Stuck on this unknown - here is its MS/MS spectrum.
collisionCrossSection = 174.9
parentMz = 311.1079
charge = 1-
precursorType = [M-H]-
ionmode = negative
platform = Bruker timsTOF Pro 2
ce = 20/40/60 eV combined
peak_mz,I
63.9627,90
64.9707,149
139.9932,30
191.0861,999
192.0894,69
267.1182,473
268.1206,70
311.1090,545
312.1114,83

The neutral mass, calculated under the [M-H]- assumption, is 311.1079 + 1.0073 = 312.1152 Da.
Mass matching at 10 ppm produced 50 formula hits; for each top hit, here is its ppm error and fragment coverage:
C11H21FN2O5S -1.1 ppm, 92%
C14H20N2O4S +2.6 ppm, 92%
C12H25O5PS -2.7 ppm, 89%
Fragment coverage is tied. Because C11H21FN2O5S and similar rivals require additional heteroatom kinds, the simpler C14H20N2O4S is chosen (+2.6 ppm; RDBE 6).
Which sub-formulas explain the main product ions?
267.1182 C13H19N2O2S-, loss of carbon dioxide (CO2)
191.0861 C7H15N2O2S-, loss of C7H4O2
64.9707 HO2S-, loss of C14H18N2O2
63.9627 O2S-, loss of C14H19N2O2
Putative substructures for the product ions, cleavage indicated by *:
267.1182 *c1cccc(S(=O)(=O)N(C)C2CCN(C)CC2)c1
191.0861 *S(=O)(=O)N(C)C1CCN(C)CC1
Note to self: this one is c1cc(C(=O)O)cc(S(=O)(=O)N(C)C2CCN(C)CC2)c1, C14H20N2O4S.
